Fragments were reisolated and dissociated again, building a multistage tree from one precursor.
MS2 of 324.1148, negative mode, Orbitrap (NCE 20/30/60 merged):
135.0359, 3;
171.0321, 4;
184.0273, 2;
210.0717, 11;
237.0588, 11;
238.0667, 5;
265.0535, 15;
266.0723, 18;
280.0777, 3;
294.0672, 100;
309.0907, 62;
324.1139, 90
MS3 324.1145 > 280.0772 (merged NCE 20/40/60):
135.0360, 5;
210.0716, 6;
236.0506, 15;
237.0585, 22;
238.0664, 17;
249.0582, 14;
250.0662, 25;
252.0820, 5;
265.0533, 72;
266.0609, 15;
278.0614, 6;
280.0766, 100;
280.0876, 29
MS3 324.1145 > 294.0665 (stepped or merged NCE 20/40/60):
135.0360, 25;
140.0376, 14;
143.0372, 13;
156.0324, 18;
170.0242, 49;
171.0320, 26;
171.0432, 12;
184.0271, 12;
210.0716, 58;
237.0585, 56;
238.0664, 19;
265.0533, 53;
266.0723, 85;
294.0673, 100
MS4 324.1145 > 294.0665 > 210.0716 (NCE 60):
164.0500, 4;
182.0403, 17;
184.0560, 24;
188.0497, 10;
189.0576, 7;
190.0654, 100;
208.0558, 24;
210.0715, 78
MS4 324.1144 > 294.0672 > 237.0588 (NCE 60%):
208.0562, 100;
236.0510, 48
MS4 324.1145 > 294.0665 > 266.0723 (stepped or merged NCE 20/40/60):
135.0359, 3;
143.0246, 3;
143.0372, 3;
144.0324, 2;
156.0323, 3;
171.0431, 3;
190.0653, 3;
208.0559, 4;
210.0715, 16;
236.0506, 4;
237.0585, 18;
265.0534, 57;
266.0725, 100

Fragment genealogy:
C18H15FN3O2- -(CH4N2)-> C17H11FNO2-
C18H15FN3O2- -(C2H6)-> C16H9FN3O2- -(CO)-> C15H9FN3O-
1. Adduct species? [M-H]-
2. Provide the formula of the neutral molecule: C18H16FN3O2
3. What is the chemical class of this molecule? Benzenoids > Phenol ethers > Anisoles
4. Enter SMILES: COc1cc2c(cc1OC)-c1[nH]nc(Nc3cccc(F)c3)c1C2
